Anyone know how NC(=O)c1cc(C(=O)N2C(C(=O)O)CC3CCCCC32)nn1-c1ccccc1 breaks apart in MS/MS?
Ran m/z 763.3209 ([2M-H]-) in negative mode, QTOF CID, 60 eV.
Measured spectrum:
+++ (>30%):
338.1513 [C19H20N3O3-]
++ (5-30%):
219.1140,143.0613 [C9H7N2-],337.1667 [C19H21N4O2-],294.1610 [C18H20N3O-]
Collision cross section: 259.1
